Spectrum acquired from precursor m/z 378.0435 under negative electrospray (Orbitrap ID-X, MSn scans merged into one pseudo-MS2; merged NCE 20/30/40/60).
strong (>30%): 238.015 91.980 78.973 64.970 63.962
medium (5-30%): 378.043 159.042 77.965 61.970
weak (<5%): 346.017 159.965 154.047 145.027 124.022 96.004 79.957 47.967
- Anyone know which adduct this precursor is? [M-H]-
- Composition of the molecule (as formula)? C15H16F3NO3S2
- Fragmentation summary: 78.973 HNO2S-; 64.970 HO2S-; 63.962 O2S-
- Proposed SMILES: N(CC(OC)c1ccsc1)S(=O)(=O)Cc1ccc(C(F)(F)F)cc1
